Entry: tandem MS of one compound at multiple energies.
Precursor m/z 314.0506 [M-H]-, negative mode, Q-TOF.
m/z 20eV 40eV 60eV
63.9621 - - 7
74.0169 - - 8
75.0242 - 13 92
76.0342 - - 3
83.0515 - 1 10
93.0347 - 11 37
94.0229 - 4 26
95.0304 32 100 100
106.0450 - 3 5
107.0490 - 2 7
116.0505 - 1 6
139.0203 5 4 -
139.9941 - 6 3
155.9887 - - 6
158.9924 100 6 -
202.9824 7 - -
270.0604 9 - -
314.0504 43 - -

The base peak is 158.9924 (C6H4FO2S-) when the collision energy is low and 95.0304 (C6H4F-) when it is high.
1. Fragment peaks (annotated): 158.9924 C6H4FO2S-, 95.0304 C6H4F-, 94.0229 C6H3F-, 93.0347 C6H5O-, 83.0515 C5H7O-, 75.0242 C6H3-
2. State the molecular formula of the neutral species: C13H14FNO5S
3. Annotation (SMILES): O=C(O)c1ccc(S(=O)(=O)N2CC(O)(C3CC3)C2)c(F)c1
